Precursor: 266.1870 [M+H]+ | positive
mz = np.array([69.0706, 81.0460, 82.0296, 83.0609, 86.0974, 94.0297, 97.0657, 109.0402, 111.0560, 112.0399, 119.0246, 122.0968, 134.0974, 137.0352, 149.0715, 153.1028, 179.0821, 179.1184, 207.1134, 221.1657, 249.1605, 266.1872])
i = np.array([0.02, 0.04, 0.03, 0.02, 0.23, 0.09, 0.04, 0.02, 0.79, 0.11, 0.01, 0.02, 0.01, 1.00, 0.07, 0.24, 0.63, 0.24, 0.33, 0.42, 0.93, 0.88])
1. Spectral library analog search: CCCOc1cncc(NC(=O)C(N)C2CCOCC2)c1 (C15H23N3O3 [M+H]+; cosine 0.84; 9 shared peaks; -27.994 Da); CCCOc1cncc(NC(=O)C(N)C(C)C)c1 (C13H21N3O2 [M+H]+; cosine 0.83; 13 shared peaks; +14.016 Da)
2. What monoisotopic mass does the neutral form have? 265.1790
3. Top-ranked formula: C14H23N3O2
4. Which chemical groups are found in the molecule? amide, primary amine, pyridine
5. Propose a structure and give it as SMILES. O(CCC)c1cncc(NC(=O)C(C)(N)CCC)c1
6. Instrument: Bruker timsTOF Pro 2
7. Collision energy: 20/40/60 eV combined
8. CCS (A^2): 173.5
